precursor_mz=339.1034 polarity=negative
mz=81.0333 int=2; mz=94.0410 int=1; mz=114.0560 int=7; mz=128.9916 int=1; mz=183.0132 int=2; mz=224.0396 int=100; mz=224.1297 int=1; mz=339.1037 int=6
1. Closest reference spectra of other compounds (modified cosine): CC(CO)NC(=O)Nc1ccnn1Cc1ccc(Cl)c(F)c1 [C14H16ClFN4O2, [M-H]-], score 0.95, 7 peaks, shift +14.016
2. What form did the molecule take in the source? [M-H]-
3. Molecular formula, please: C15H18ClFN4O2
4. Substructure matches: alcohol; urea; benzene ring; pyrazole; aryl fluoride; aryl chloride
5. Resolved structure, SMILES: CC(C)(O)CNC(=O)Nc1ccnn1Cc1ccc(Cl)c(F)c1
6. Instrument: Bruker timsTOF Pro 2
7. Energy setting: 20 eV
8. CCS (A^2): 179.0
